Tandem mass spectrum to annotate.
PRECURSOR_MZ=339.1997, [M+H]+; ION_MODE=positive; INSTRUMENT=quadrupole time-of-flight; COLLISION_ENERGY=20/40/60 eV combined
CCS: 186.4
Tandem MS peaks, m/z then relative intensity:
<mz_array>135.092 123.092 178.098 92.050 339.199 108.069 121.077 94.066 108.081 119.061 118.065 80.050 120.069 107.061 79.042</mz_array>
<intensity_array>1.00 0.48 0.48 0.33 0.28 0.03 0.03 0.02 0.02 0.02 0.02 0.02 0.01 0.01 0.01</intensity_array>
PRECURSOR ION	C17H25F2N4O+
FRAGMENTS	178.098 C9H12N3O+; 135.092 C8H11N2+; 123.092 C7H11N2+
FORMULA	C17H24F2N4O
RDBE	7
GROUPS	aniline nitrogen, urea, pyridine
SMILES	CN(C)c1ncccc1CNC(=O)NC1CCC2(CC1)CC2(F)F
